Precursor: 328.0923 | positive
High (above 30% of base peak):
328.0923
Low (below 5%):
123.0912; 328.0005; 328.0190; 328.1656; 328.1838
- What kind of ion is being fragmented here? [M+H]+
- Formulas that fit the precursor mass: C13H17ClF3NO3 (+0.4 ppm), C14H15F2N3O2S (-0.9 ppm), C15H19FNO2PS (-2.4 ppm), C9H15F6N3OS (+3.1 ppm), C10H18ClF4NO4 (-3.1 ppm); 33 CHNOPSFCl formulas within 5 ppm
- what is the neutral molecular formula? C14H15F2N3O2S
- Any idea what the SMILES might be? Cc1nccn1CC1CN(S(=O)(=O)c2cc(F)cc(F)c2)C1
- Instrument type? Orbitrap ID-X
- Collision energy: NCE 20
